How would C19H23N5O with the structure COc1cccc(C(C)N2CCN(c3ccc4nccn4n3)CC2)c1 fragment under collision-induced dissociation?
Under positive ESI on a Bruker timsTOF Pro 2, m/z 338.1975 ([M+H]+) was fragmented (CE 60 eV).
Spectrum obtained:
202.1092	18	C10H12N5+
175.0988	35	C9H11N4+
161.0830	43	C8H9N4+
148.0753	12	C9H10NO+
147.0676	91	C7H7N4+
135.0808	14	C9H11O+
133.0645	17	C9H9O+
120.0564	100	C6H6N3+
119.0485	17	C8H7O+
107.0610	15
105.0704	18	C8H9+
79.0553	11	C6H7+
Collision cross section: 190.9
